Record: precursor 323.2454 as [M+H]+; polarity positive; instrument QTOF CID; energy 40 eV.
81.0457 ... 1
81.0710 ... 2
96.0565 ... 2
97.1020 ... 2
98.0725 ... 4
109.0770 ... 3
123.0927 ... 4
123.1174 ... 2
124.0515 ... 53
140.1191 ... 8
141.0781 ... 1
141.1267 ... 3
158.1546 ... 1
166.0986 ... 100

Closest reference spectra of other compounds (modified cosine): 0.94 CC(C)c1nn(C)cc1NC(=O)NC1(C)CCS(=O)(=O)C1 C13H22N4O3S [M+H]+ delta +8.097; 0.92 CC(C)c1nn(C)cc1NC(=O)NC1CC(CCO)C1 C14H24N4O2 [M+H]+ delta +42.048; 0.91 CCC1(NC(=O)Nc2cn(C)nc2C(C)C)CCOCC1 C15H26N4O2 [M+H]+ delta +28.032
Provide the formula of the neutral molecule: C17H30N4O2
What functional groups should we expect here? urea; pyrazole
Molecular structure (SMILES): O=C(NCC(C)(C)C1CCOCC1)Nc1cn(C)nc1C(C)C
